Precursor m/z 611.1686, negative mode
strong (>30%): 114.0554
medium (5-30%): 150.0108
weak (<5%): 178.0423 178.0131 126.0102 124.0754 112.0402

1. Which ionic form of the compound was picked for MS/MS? [2M-H]-
2. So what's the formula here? C14H15ClN4O2
3. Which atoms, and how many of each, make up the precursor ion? C28H29Cl2N8O4-
4. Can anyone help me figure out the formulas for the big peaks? 114.0554 C5H8NO2-
5. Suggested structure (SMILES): O=C(O)C1CCCN1Cc1cn(-c2ccc(Cl)cc2)nn1
6. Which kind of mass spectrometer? Bruker timsTOF Pro 2
7. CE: 60 eV
8. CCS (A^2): 231.1
